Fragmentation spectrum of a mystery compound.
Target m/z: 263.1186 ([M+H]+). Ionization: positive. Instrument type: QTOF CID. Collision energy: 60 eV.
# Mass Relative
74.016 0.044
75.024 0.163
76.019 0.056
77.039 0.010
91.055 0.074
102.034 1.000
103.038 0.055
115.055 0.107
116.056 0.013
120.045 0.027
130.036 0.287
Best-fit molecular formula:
C17H14N2O
Compound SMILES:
N#Cc1ccc(C(=O)N2CCc3ccccc3C2)cc1
What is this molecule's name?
4-(1,2,3,4-tetrahydroisoquinoline-2-carbonyl)benzonitrile
